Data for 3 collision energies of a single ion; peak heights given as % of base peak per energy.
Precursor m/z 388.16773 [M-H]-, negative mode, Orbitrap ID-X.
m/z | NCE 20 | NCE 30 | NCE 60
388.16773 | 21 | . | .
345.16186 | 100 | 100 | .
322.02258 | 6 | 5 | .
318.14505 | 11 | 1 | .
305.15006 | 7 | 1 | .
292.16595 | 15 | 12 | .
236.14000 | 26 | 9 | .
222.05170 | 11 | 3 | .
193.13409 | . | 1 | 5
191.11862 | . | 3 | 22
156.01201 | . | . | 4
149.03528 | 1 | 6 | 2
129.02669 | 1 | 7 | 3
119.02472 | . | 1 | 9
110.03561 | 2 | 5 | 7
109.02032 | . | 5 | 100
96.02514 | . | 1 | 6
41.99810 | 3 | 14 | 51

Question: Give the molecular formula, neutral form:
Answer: C17H25F2N3O5
Question: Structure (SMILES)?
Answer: CCCC(CCC)C(=O)Nc1ccn(C2OC(CO)C(O)C2(F)F)c(=O)n1
